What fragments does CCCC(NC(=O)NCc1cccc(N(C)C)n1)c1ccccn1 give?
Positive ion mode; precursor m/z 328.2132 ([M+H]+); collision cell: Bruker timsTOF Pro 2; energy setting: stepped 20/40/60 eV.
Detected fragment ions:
mz,intensity,formula
92.050,7,C6H6N+
93.058,12,C6H7N+
94.065,15,C6H8N+
106.066,19,C7H8N+
118.066,6,C8H8N+
119.071,5,
120.069,5,C7H8N2+
134.097,44,C9H12N+
135.093,55,C8H11N2+
151.124,18,C9H15N2+
152.120,13,C8H14N3+
177.103,15,C10H13N2O+
178.099,100,C9H12N3O+
328.215,6,C18H26N5O+
